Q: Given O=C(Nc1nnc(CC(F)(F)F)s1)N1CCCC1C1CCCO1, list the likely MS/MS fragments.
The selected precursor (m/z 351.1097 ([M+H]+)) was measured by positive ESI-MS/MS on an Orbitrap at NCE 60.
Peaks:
| mz | Int. | annotation |
| :-: | :-: | :-: |
| 70.065 | 426 | C4H8N+ |
| 71.049 | 283 | C4H7O+ |
| 82.065 | 223 | C5H8N+ |
| 96.081 | 339 | C6H10N+ |
| 124.112 | 528 | C8H14N+ |
| 140.107 | 736 | C8H14NO+ |
| 142.123 | 1000 | C8H16NO+ |
| 209.995 | 308 | C5H3F3N3OS+ |
